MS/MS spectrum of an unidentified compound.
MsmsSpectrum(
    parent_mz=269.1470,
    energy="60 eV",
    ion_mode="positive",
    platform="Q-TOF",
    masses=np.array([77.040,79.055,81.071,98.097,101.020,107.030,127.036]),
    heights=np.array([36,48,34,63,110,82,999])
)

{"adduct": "[M+H]+", "formula": "C14H18F2N2O", "groups": "amide; primary amine; benzene ring; piperidine; aryl fluoride", "smiles": "NCC1CCCCN1C(=O)Cc1ccc(F)cc1F"}
